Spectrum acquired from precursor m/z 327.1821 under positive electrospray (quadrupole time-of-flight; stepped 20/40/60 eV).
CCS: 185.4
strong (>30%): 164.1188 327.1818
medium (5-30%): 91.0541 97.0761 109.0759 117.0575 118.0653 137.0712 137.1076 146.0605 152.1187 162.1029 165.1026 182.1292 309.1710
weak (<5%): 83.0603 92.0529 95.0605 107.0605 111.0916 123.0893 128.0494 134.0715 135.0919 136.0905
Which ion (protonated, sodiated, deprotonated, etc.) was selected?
[M+H]+
Calculate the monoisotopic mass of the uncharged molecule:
326.1743
What's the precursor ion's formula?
C18H23N4O2+
Which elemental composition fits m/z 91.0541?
C7H7+
What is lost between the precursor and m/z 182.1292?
C9H7NO
Identify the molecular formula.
C18H22N4O2
Top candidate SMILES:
CCn1ccnc1C1OCCC1NC(=O)C1CC1c1cccnc1
